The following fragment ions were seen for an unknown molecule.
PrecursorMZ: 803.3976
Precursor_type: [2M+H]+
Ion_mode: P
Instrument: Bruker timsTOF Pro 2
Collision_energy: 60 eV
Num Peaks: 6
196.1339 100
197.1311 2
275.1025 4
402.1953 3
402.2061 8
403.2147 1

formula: C21H27N3O5
smiles: COc1cc2ncn(CCCC(=O)N3CCC4(CCOC4)C3)c(=O)c2cc1OC
